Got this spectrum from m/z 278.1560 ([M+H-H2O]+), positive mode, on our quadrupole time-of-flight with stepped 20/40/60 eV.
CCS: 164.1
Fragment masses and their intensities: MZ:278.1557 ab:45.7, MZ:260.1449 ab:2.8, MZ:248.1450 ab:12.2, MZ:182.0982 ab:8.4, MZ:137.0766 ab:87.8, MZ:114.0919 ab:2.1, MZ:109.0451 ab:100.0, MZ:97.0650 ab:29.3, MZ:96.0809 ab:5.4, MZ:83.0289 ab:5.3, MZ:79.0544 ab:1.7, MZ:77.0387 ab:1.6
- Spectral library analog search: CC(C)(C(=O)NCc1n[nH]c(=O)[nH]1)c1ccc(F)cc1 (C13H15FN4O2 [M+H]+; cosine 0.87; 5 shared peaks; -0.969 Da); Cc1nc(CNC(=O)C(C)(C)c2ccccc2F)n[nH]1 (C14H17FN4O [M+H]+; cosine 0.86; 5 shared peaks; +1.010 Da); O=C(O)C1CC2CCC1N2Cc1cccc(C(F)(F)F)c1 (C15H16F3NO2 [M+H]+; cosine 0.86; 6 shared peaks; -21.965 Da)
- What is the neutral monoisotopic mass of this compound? 295.1584
- Elemental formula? C16H22FNO3
- Major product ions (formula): 248.1450 C15H19FNO+, 182.0982 C10H13FNO+, 137.0766 C9H10F+, 109.0451 C7H6F+, 97.0650 C6H9O+, 96.0809 C6H10N+
- Resolved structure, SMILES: CC(C)(C(=O)NCC1(O)CCOCC1)c1cccc(F)c1
